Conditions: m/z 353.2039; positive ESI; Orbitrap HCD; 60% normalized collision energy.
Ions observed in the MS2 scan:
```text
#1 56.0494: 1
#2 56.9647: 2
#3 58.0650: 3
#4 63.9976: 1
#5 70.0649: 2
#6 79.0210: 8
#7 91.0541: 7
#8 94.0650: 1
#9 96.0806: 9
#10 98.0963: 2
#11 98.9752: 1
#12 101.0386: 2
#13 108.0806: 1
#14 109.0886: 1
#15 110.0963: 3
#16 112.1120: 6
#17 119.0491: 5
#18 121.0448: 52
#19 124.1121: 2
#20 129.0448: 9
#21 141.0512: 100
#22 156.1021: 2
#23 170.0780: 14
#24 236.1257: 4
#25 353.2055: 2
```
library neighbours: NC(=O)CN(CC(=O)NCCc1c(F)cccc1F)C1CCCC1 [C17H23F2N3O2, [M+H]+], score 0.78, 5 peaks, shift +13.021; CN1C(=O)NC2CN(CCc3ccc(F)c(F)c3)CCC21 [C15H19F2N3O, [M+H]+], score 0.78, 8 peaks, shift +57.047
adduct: [M+H]+
formula: C19H26F2N2O2
groups: lactam; tertiary amine; benzene ring; piperidine; morpholine; aryl fluoride
smiles: CCN1CC2(CCN(CCc3cc(F)ccc3F)CC2)OC(C)C1=O
